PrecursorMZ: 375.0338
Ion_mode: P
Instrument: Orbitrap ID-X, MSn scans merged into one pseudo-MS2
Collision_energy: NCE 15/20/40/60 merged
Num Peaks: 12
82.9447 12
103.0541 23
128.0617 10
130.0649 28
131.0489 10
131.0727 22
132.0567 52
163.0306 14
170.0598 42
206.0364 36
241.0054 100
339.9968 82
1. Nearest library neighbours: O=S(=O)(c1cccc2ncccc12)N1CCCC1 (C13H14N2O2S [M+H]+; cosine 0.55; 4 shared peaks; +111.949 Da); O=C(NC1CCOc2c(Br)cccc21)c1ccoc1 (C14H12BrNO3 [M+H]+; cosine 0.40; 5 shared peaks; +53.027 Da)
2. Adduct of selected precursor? [M+NH4]+
3. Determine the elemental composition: C12H14Cl2FNO4S
4. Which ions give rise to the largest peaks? 339.9968 C12H13Cl2FNO3S+; 131.0489 C9H7O+; 82.9447 CHCl2+
5. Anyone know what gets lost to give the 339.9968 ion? H5NO
6. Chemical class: Benzenesulfonyl compounds
7. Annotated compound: Florfenicol
8. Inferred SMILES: CS(=O)(=O)c1ccc(C(O)C(CF)NC(=O)C(Cl)Cl)cc1
